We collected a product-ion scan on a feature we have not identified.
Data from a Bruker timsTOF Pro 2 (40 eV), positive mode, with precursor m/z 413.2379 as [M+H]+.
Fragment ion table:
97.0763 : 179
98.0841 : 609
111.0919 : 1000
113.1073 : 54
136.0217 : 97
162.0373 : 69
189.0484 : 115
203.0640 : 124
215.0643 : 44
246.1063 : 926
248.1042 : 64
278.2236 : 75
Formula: C23H32N4OS
Smiles: O=C(CN1CCN(Cc2nc3ccccc3s2)CC1)N1CCCC2CCCCC21
